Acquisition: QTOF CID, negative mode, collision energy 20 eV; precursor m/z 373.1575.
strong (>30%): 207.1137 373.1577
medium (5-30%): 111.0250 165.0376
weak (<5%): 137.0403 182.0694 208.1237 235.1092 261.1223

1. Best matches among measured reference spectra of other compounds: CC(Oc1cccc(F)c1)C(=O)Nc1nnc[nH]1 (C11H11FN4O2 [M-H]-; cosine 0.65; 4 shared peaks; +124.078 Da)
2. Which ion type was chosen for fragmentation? [M-H]-
3. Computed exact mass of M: 374.1642
4. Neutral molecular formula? C20H23FN2O4
5. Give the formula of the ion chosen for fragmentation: C20H22FN2O4-
6. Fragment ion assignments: 207.1137 C11H15N2O2-; 165.0376 C9H6FO2-; 111.0250 C6H4FO-
7. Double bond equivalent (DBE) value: 10
8. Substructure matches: amide, benzene ring, piperidine, furan, aryl fluoride
9. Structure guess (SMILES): Cc1occc1C(=O)NC1CCN(C(=O)C(C)Oc2cccc(F)c2)CC1
